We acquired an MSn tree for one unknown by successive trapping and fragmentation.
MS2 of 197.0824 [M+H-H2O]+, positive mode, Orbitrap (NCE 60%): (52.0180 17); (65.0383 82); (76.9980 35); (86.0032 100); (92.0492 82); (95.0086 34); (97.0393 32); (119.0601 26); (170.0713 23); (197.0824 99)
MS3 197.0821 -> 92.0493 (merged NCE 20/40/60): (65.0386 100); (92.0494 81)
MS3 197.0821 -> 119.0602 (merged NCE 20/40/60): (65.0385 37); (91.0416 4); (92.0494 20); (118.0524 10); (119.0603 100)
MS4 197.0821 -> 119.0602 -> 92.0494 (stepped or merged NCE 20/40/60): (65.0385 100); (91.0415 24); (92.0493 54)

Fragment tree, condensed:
C11H9N4+ -(C5H3N3)-> C6H6N+
C11H9N4+ -(C4H2N2)-> C7H7N2+ -(CHN)-> C6H6N+
Q: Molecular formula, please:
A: C11H10N4O
Q: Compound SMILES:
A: Nc1ccccc1NC(=O)c1cnccn1
Q: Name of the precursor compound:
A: BG45
